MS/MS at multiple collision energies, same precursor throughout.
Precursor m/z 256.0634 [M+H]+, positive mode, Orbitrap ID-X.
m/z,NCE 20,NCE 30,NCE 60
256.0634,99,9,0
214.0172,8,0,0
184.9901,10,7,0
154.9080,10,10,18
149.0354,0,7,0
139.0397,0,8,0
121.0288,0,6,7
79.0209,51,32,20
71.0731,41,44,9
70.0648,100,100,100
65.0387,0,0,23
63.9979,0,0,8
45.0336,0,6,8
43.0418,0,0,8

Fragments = 71.0731 C4H9N+, 70.0648 C4H8N+
Formula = C11H13NO4S
Smiles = O=C(O)c1cccc(S(=O)(=O)N2CCCC2)c1
